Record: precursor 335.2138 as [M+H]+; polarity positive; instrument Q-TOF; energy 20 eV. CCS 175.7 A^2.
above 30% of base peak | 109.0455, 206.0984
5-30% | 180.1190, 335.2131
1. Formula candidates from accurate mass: C19H27FN2O2 (+2.6 ppm), C14H30N4O3S (+8.0 ppm), C17H35O2PS (-9.0 ppm), C24H27F (-9.4 ppm), C17H26F4N2 (+9.9 ppm); 22 CHNOPSFCl formulas within 10 ppm
2. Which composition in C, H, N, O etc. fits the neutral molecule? C19H27FN2O2
3. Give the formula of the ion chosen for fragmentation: C19H28FN2O2+
4. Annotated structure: CC(NC(=O)N(Cc1ccccc1F)C1CCC1)C1CCOCC1
